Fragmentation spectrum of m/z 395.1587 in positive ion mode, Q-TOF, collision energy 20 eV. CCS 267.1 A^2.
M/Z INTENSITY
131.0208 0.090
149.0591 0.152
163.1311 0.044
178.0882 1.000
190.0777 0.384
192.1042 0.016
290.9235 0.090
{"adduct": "[M+H]+", "neutral_mass": "394.1504", "formula": "C20H21F3N2O3", "fragments": "149.0591 C9H9O2+", "rdbe": "10", "smiles": "CCOc1ccccc1C(=O)NCC(=O)N(C)Cc1ccc(C(F)(F)F)cc1"}
